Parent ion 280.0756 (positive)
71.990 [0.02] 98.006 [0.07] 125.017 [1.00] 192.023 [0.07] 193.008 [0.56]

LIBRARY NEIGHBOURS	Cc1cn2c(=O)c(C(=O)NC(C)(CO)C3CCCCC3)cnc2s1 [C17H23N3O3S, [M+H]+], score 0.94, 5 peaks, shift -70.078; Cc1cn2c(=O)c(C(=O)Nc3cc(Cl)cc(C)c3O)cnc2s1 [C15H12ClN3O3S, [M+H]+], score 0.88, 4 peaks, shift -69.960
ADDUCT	[M+H]+
NEUTRAL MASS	279.0678
FORMULA	C12H13N3O3S
SMILES	C=CC(CO)NC(=O)c1cnc2sc(C)cn2c1=O
INSTRUMENT	Bruker timsTOF Pro 2
COLLISION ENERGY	40 eV
CCS	159.4
